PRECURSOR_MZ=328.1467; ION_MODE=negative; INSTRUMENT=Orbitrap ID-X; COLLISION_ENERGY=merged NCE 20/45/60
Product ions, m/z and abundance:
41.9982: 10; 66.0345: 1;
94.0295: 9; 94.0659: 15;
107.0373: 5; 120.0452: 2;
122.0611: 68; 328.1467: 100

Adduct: [M-H]-
Neutral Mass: 329.1540
Formula: C18H20FN3O2
Precursor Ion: C18H19FN3O2-
Diagnostic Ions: 41.9982 = cyanate
Smiles: CCc1cc(C(=O)NC2CCN(c3ccccc3F)C2)cc(=O)[nH]1
